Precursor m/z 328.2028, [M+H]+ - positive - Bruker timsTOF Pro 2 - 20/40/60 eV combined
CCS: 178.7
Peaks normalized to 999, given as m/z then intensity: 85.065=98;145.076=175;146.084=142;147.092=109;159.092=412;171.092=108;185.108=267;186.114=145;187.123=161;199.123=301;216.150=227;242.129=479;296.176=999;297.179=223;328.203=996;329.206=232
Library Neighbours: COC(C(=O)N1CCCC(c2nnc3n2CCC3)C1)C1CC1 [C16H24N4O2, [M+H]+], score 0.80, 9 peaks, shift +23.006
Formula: C19H25N3O2
Fragments: 296.176 C18H22N3O+; 242.129 C14H16N3O+; 216.150 C13H18N3+; 199.123 C13H15N2+; 187.123 C12H15N2+; 185.108 C12H13N2+; 159.092 C10H11N2+; 145.076 C9H9N2+
Smiles: COC(C(=O)N1CCCC(c2nc3cc(C)ccc3[nH]2)C1)C1CC1
